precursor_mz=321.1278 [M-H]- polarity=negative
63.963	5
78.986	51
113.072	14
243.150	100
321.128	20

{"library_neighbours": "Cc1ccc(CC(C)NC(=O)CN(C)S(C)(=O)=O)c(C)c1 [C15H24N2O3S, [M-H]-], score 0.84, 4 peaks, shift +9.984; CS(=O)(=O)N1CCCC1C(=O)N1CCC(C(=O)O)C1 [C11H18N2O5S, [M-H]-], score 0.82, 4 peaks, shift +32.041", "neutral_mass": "322.1351", "candidate_formulas": "C16H22N2O3S (-0.1 ppm), C18H23ClO3 (+4.7 ppm), C13H20F6O2 (-5.2 ppm), C16H19FN2O4 (+6.8 ppm), C16H22F4S (-8.6 ppm); 45 CHNOPSFCl formulas within 10 ppm", "formula": "C16H22N2O3S", "groups": "amide; sulfonamide; benzene ring; pyrrolidine", "smiles": "CS(=O)(=O)N1CCCC1C(=O)NC1CCCc2ccccc21", "instrument": "Bruker timsTOF Pro 2", "collision_energy": "20 eV", "ccs": "174.6"}
